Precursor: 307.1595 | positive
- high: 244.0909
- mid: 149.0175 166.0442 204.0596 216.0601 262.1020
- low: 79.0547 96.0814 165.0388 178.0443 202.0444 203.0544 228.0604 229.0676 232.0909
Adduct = [M+H]+
Neutral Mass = 306.1514
Formula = C15H22N4OS
Fragments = 262.1020 C13H16N3OS+; 244.0909 C13H14N3S+; 166.0442 C7H8N3S+
Smiles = Cc1cc2c(N3CCCC(O)(CN(C)C)C3)ncnc2s1
Instrument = Bruker timsTOF Pro 2
Collision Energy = 40 eV
Ccs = 169.7
